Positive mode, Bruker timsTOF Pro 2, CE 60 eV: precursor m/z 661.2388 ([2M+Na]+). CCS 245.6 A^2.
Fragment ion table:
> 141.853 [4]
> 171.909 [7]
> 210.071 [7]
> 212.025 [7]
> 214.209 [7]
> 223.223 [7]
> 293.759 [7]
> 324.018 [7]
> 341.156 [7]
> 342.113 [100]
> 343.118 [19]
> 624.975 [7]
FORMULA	C17H21NO3S
GROUPS	methoxy, sulfonamide, benzene ring, piperidine
SMILES	COCC1CCCN(S(=O)(=O)c2cccc3ccccc23)C1
